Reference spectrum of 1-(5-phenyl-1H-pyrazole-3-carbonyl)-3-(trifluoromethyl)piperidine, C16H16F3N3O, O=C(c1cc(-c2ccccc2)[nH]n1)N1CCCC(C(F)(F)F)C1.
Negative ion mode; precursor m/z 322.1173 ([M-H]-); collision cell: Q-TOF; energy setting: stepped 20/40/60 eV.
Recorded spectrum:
1) 322.117 | 100 C16H15F3N3O-
2) 302.111 | 35 C16H14F2N3O-
3) 282.105 | 15 C16H13FN3O-
4) 262.098 | 15 C16H12N3O-
5) 186.067 | 12 C10H8N3O-
6) 159.057 | 4 C9H7N2O-
7) 143.062 | 11 C9H7N2-
Ion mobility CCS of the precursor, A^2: 175.1
